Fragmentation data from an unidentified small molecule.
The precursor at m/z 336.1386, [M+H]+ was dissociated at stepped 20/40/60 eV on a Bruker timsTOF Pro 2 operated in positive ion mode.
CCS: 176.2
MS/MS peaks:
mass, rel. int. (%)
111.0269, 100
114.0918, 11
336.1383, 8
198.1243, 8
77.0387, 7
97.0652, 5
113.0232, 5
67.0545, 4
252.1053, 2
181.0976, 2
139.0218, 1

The [M+H]+ assignment implies a neutral mass of 336.1386 - 1.0073 = 335.1313 Da.
Elemental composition C16H21N3O3S (+2.9 ppm, RDBE 8), picked from 58 formulas within 10 ppm.
Can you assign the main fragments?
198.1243 C9H16N3O2+, loss of C7H6OS
114.0918 C6H12NO+, loss of C10H10N2O2S
111.0269 C6H7S+, loss of C10H15N3O3
97.0652 C6H9O+, loss of C10H13N3O2S
77.0387 C6H5+, loss of C10H17N3O3S
67.0545 C5H7+, loss of C11H15N3O3S
Explained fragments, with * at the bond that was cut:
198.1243 *NC(c1nc(C)no1)C1CCOCC1
114.0918 *NC(*)C1CCOCC1
111.0269 *C(C)c1ccsc1
97.0652 *C(*)C1CCOCC1
ID: Cc1noc(C(NC(=O)C(C)c2ccsc2)C2CCOCC2)n1  FORMULA: C16H21N3O3S
